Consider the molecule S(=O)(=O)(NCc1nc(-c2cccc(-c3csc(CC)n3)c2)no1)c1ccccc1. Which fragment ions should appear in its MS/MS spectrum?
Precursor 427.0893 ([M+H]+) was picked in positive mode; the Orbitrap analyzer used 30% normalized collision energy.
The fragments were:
141.000 (24), 170.027 (17), 215.064 (4), 230.075 (100), 243.083 (4), 285.081 (9), 286.089 (36), 427.089 (24)
